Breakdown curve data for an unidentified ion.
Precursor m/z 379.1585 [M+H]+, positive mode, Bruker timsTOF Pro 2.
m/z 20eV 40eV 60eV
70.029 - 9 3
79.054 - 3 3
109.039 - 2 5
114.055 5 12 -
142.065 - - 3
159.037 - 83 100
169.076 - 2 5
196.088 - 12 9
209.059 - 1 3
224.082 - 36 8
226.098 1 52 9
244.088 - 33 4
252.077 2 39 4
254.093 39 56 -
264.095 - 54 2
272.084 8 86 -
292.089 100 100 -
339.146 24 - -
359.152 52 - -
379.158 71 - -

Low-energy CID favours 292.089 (C14H12F2N3O2+), whereas high-energy CID favours 159.037 (C6H5F2N2O+).
fragments: 359.152 C18H20FN4O3+, 339.146 C18H19N4O3+, 292.089 C14H12F2N3O2+, 272.084 C14H11FN3O2+, 264.095 C13H12F2N3O+, 254.093 C14H12N3O2+, 244.088 C13H11FN3O+, 226.098 C13H12N3O+
formula: C18H20F2N4O3
smiles: Cc1ccc(NC(=O)c2cnn(C)c2C(F)F)cc1C(=O)N1CCOCC1
